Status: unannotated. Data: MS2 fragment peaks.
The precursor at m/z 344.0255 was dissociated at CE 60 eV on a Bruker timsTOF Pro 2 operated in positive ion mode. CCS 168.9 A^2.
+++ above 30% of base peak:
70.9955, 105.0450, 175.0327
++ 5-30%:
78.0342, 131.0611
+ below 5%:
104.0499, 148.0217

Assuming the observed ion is [M+H]+, M is 344.0255 - 1.0073 = 343.0182 Da.
Elemental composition C12H8F3N5S2 (+2.6 ppm, RDBE 10), picked from 116 formulas within 10 ppm.
Reading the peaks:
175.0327 C9H7N2S+, loss of C3H2F3N3S
78.0342 C5H4N+, loss of C7H5F3N4S2
Fragments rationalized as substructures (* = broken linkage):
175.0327 *Cc1csc(-c2ccccn2)n1
78.0342 *c1ccccn1
These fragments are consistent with N-{[2-(pyridin-2-yl)-1,3-thiazol-4-yl]methyl}-5-(trifluoromethyl)-1,3,4-thiadiazol-2-amine, C12H8F3N5S2 (FC(F)(F)c1nnc(NCc2csc(-c3ccccn3)n2)s1).
